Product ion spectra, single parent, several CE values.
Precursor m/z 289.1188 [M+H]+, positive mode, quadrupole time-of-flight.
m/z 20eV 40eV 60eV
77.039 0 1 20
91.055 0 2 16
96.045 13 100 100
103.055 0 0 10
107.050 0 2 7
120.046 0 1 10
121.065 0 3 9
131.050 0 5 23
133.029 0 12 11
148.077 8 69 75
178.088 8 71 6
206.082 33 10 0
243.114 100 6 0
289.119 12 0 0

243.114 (C14H15N2O2+) rules the low-energy spectrum, and 96.045 (C5H6NO+) rules the high-energy one.
1. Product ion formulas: 243.114 C14H15N2O2+; 206.082 C11H12NO3+; 178.088 C10H12NO2+; 148.077 C9H10NO+; 133.029 C8H5O2+; 131.050 C9H7O+; 103.055 C8H7+; 96.045 C5H6NO+
2. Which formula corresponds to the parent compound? C15H16N2O4
3. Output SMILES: Cc1cnc(CN2CCOc3ccccc3C2C(=O)O)o1
